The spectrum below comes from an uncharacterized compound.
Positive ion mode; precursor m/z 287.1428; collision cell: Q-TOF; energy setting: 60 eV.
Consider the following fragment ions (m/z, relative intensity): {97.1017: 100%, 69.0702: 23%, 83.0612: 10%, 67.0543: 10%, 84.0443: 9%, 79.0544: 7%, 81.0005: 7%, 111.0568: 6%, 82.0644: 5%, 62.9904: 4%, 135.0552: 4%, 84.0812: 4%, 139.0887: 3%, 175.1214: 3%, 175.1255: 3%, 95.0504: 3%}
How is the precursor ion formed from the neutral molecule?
[M+H]+
The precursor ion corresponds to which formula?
C13H23N2O3S+
Which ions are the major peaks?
97.1017 C7H13+, 83.0612 C4H7N2+, 69.0702 C5H9+
Which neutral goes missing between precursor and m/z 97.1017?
C6H10N2O3S
So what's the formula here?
C13H22N2O3S
Connectivity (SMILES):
CCC1(c2nc(C(C)(C)S(C)(=O)=O)no2)CCCC1
Structure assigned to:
5-(1-ethylcyclopentyl)-3-(2-methanesulfonylpropan-2-yl)-1,2,4-oxadiazole
